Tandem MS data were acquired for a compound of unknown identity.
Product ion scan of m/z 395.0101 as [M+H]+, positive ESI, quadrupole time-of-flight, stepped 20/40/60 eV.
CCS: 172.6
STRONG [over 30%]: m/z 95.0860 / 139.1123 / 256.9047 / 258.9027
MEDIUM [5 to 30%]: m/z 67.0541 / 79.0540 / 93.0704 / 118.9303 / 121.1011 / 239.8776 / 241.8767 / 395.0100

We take [M+H]+, so the intact neutral weighs 395.0101 - 1.0073 = 394.0028 Da.
Elemental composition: C13H19BrN2O3S2, +2.0 ppm, RDBE 5.
Can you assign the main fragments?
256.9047 C4H6BrN2O2S2+, loss of C9H14O
239.8776 C4H3BrNO2S2+, loss of C9H17NO
139.1123 C9H15O+, loss of C4H5BrN2O2S2
121.1011 C9H13+, loss of C4H7BrN2O3S2
95.0860 C7H11+, loss of C6H9BrN2O3S2
93.0704 C7H9+, loss of C6H11BrN2O3S2
79.0540 C6H7+, loss of C7H13BrN2O3S2
67.0541 C5H7+, loss of C8H13BrN2O3S2
The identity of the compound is Cc1nc(S(=O)(=O)NC2CCCC23CCOCC3)sc1Br, formula C13H19BrN2O3S2.
